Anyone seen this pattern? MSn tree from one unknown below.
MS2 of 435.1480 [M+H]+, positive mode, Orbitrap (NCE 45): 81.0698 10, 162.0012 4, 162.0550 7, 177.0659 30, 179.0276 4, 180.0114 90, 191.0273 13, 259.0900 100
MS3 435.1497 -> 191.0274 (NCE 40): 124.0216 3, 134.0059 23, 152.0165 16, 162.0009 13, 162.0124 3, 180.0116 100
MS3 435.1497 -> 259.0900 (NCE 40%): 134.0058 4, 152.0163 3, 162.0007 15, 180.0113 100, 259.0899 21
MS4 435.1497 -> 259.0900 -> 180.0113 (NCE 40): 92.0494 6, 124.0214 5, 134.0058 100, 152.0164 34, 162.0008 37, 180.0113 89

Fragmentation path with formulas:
C23H23N4O3S+ -(C14H16N2O2)-> C9H7N2OS+
C23H23N4O3S+ -(C9H8N2O2)-> C14H15N2OS+
FORMULA	C23H22N4O3S
SMILES	COc1ccc2c(=O)n(CC3CCN(C(=O)c4nc5ccccc5s4)CC3)cnc2c1
